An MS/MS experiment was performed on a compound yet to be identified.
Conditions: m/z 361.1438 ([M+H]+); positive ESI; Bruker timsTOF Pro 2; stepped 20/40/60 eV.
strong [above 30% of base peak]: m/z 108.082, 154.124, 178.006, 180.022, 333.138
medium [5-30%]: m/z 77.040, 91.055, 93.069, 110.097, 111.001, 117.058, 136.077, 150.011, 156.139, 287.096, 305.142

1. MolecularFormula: C18H21ClN4O2
2. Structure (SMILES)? CCOC1CC2(CCN(C(=O)c3cn(-c4cccc(Cl)c4)nn3)C2)C1
3. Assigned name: 6-[1-(3-chlorophenyl)-1H-1,2,3-triazole-4-carbonyl]-2-ethoxy-6-azaspiro[3.4]octane
